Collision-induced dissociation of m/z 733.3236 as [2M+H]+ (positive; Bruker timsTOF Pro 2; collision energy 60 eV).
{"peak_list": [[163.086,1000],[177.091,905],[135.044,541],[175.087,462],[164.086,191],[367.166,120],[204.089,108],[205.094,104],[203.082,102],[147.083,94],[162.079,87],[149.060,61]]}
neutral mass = 366.1580
formula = C21H22N2O4
fragments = 164.086 C10H12O2+, 149.060 C9H9O2+, 147.083 C10H11O+, 135.044 C8H7O2+
smiles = CC1(C)Cc2cccc(OCC(=O)Nc3ccc4c(c3)NC(=O)CC4)c2O1
name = 2-[(2,2-dimethyl-2,3-dihydro-1-benzofuran-7-yl)oxy]-N-(2-oxo-1,2,3,4-tetrahydroquinolin-7-yl)acetamide
